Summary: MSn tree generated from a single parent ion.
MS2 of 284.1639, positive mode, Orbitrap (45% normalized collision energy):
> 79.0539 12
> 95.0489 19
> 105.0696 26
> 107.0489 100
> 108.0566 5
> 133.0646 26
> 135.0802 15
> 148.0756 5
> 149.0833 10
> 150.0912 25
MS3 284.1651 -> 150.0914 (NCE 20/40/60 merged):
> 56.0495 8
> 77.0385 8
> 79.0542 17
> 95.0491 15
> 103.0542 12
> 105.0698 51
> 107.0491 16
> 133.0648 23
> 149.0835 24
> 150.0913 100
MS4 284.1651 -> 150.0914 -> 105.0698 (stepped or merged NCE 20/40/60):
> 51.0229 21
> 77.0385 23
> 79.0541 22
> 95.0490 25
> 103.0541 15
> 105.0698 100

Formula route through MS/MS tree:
C18H22NO2+ -(C9H10O)-> C9H12NO+ -(CH3NO)-> C8H9+
Q: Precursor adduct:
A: [M+H-H2O]+
Q: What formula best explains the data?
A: C18H23NO3
Q: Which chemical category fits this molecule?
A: Benzenoids > Benzene and substituted derivatives > Phenylpropanes
Q: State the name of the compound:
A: isoxsuprine
Q: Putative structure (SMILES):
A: CC(COc1ccccc1)NC(C)C(O)c1ccc(O)cc1
